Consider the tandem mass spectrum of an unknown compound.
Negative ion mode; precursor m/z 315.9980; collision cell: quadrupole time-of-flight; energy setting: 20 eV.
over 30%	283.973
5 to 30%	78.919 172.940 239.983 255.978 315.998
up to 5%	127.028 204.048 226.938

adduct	[M-H]-
formula	C12H13BrFNO3
groups	ester, amide, methoxy, benzene ring, aryl fluoride, aryl bromide
smiles	CCC(NC(=O)c1ccc(F)c(Br)c1)C(=O)OC
